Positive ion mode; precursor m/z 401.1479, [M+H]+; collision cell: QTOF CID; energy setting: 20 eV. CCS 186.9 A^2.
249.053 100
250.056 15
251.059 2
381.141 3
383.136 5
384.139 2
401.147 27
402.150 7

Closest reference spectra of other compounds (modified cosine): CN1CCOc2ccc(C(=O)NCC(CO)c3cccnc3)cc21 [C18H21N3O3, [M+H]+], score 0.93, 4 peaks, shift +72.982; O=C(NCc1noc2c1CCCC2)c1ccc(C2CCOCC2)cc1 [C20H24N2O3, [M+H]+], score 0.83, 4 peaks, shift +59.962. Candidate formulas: C10H22F5N6O3P (-1.2 ppm), C22H19F3N2O2 (+1.9 ppm), C16H24N4O6S (-2.6 ppm); 154 CHNOPSFCl formulas within 10 ppm. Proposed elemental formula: C22H19F3N2O2. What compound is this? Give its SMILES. C1CCc2c(CNC(=O)c3ccccc3-c3ccc(C(F)(F)F)cc3)noc2C1.
